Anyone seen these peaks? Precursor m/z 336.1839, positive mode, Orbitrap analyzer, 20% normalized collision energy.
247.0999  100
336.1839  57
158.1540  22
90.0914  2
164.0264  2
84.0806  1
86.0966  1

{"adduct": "[M+H]+", "candidate_formulas": "C18H26ClN3O (+0.5 ppm), C15H27ClFN3O2 (-2.9 ppm), C10H24F3N5O4 (-4.2 ppm); 15 CHNOPSFCl formulas within 5 ppm", "formula": "C18H26ClN3O", "class": "Organoheterocyclic compounds > Quinolines and derivatives > Aminoquinolines and derivatives", "groups": "alcohol, tertiary amine, benzene ring, pyridine, aryl chloride", "name": "Hydroxychloroquine", "smiles": "CCN(CCO)CCCC(C)Nc1ccnc2cc(Cl)ccc12"}
